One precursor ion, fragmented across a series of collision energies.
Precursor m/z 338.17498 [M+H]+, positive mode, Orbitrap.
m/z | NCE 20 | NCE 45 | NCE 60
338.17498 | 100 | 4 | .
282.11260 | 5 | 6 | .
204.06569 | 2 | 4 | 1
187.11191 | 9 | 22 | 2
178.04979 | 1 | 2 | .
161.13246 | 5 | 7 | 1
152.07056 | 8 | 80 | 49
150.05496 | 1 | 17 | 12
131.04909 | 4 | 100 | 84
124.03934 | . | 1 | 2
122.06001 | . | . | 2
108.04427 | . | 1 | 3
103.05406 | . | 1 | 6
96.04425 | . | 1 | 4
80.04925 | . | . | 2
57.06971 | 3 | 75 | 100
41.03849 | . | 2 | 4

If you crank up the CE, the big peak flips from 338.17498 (C21H24NO3+) to 57.06971 (C4H9+).
formula: C21H23NO3
class: Cinnamic acids and derivatives / Cinnamic acid amides
smiles: C1COc2cc(NC(=O)C=Cc3ccc(C(C)(C)C)cc3)ccc2O1
name: 3-(4-tert-butylphenyl)-N-(2,3-dihydro-1,4-benzodioxin-6-yl)prop-2-enamide
